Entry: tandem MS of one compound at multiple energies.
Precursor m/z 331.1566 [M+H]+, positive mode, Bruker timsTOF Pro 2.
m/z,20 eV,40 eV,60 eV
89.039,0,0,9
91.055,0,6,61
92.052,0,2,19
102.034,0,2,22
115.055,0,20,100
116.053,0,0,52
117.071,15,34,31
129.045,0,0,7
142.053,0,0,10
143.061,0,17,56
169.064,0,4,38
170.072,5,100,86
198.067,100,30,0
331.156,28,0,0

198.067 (C11H8N3O+) rules the low-energy spectrum, and 115.055 (C9H7+) rules the high-energy one.
{"fragments": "198.067 C11H8N3O+, 170.072 C10H8N3+, 143.061 C9H7N2+, 117.071 C9H9+, 115.055 C9H7+, 102.034 C7H4N+, 92.052 C6H6N+, 91.055 C7H7+", "formula": "C20H18N4O", "smiles": "O=C(NCC1Cc2ccccc21)c1cccc(Nc2cnccn2)c1"}
